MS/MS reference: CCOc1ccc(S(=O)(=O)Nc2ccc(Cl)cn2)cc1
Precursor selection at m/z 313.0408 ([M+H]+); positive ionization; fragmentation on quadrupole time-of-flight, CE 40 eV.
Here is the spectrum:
**30-100%** 219.033 128.014 121.065 [C8H9O+] 109.029 91.054 [C7H7+] 77.039 [C6H5+]
**5-30%** 247.064 218.025 [C11H8NO2S+] 185.028 [C8H9O3S+] 149.071 137.060 103.055 [C8H7+] 101.003 94.041 93.070 [C7H9+] 93.034 [C6H5O+] 65.039 [C5H5+]
